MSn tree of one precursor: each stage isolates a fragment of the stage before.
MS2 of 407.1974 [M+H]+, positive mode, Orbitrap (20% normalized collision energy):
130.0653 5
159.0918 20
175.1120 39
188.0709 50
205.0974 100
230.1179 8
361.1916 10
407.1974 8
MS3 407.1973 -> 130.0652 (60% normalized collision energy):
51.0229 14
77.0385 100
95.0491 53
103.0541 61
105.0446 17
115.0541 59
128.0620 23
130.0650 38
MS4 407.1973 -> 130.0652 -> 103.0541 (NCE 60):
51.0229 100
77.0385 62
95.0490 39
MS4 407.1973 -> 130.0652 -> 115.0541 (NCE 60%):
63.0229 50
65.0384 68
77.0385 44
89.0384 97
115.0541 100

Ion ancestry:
C24H27N2O4+ -(C15H19NO4)-> C9H8N+ -(CHN)-> C8H7+
C24H27N2O4+ -(C15H19NO4)-> C9H8N+ -(HN)-> C9H7+
FORMULA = C24H26N2O4
SMILES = CC1(C)CCc2cc(CC(=O)NC(Cc3c[nH]c4ccccc34)C(=O)O)ccc2O1
